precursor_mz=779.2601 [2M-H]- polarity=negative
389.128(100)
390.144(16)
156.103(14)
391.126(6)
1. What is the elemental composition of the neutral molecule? C20H23ClN2O4
2. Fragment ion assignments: 389.128 C20H22ClN2O4-, 156.103 C8H14NO2-
3. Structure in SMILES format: O=C(O)CCC1CCCN(C(=O)CCc2ncc(-c3ccc(Cl)cc3)o2)C1
4. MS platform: Bruker timsTOF Pro 2
5. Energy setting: stepped 20/40/60 eV
6. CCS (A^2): 264.8
